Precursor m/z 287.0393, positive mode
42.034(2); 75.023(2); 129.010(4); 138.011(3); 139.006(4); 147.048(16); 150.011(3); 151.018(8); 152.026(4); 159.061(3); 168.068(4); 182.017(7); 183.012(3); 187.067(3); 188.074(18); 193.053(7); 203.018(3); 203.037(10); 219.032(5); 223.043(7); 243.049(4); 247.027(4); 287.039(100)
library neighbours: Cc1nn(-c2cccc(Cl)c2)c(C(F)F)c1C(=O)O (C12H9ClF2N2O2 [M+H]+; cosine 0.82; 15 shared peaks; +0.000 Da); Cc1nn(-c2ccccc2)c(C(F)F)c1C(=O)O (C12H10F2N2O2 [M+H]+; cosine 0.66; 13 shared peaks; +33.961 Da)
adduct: [M+H]+
neutral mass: 286.0321
formula: C12H9ClF2N2O2
smiles: Cc1nn(-c2ccccc2Cl)c(C(F)F)c1C(=O)O
name: 1-(2-chlorophenyl)-5-(difluoromethyl)-3-methyl-1H-pyrazole-4-carboxylic acid
instrument: Orbitrap ID-X
collision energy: stepped or merged NCE 20/45/60
